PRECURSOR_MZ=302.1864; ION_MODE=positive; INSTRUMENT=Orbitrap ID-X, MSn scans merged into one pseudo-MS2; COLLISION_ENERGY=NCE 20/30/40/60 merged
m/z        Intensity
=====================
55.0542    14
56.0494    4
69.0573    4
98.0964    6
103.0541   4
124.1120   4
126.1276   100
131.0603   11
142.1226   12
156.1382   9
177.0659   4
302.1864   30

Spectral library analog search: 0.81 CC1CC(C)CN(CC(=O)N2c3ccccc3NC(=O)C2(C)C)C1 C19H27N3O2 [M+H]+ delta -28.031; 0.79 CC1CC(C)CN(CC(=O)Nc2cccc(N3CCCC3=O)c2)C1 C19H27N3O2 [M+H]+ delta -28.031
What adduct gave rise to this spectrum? [M+H]+
Which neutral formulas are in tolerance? C17H23N3O2 (+0.3 ppm), C14H27ClF3N (+2.4 ppm), C12H24ClN7 (+3.2 ppm), C14H24FN3O3 (-3.5 ppm); 9 CHNOPSFCl formulas within 5 ppm
Elemental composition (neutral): C17H23N3O2
Equivalents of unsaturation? 8
Output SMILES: CCC1(CO)CCN(C(=O)Cn2cc3ccccc3n2)CC1
